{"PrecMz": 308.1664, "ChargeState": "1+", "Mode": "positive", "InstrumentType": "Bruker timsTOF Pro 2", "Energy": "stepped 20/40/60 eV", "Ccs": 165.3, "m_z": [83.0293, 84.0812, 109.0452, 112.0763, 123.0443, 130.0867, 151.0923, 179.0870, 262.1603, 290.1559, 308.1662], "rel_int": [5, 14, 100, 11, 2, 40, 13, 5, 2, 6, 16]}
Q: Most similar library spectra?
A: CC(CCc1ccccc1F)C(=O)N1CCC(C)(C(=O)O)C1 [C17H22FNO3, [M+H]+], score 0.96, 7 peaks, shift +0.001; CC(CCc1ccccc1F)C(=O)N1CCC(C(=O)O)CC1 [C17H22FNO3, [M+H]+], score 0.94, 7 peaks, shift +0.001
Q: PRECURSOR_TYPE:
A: [M+H]+
Q: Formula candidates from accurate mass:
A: C17H22FNO3 (+2.4 ppm), C14H27Cl2N3 (+3.0 ppm), C15H19F2N5 (-5.6 ppm), C14H26FNO3S (-8.5 ppm); 21 CHNOPSFCl formulas within 10 ppm
Q: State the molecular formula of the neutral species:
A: C17H22FNO3
Q: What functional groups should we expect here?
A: carboxylic acid; amide; benzene ring; piperidine; aryl fluoride
Q: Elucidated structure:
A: CC(CCc1ccccc1F)C(=O)N1CCCC(C(=O)O)C1
